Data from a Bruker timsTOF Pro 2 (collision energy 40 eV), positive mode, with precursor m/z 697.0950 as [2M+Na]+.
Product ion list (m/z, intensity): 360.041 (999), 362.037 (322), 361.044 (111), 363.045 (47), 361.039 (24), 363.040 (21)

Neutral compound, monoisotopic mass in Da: 337.0517. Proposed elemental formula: C16H13ClFNO4. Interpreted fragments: 360.041 C16H13ClFNNaO4+.
